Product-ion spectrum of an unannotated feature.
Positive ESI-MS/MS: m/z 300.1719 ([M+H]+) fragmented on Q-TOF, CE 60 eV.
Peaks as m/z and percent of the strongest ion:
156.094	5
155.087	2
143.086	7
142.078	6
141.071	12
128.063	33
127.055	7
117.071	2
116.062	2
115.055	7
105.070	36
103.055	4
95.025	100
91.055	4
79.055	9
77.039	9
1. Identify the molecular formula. C17H21N3O2
2. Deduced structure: Cc1ccccc1C1(CNC(=O)c2cn[nH]c2)CCOCC1
